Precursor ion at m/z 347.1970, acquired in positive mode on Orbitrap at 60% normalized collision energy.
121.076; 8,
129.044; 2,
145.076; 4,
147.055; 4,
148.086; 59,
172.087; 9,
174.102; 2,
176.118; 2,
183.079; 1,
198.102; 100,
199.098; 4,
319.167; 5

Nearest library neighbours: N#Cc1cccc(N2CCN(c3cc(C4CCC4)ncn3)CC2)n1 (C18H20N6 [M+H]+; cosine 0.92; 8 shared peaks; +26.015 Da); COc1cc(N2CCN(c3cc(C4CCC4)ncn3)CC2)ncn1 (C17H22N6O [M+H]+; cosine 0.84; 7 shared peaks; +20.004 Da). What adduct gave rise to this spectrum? [M+H]+. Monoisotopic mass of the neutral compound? 346.1906. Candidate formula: C20H22N6. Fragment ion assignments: 198.102 C12H12N3+, 172.087 C10H10N3+, 148.086 C8H10N3+. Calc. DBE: 13. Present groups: benzene ring; piperazine; pyrimidine. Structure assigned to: 2-[4-(6-Cyclobutylpyrimidin-4-yl)piperazin-1-yl]quinoxaline. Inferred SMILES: c1ccc2nc(N3CCN(c4cc(C5CCC5)ncn4)CC3)cnc2c1.
